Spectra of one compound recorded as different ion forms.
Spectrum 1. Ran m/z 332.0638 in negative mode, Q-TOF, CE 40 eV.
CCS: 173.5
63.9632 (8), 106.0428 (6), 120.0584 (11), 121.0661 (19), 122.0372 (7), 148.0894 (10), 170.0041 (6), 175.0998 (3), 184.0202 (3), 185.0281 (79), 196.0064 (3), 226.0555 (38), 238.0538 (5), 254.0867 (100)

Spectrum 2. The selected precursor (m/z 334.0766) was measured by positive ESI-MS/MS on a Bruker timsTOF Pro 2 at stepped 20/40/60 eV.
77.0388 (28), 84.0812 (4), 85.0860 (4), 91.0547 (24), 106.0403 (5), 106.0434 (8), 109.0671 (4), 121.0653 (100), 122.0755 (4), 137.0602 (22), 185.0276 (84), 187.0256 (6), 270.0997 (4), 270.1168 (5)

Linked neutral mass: 333.0711 from 332.0638 as [M-H]-, 333.0693 from 334.0766 as [M+H]+
Elemental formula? C13H19NO5S2. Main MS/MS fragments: from the [M+H]+ precursor, 185.0276 C8H9O3S+; 121.0653 C8H9O+; 106.0434 C4H10OS+; 91.0547 C7H7+; 77.0388 C6H5+. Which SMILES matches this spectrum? COc1ccc(S(=O)(=O)NC2CS(=O)(=O)C2(C)C)c(C)c1.
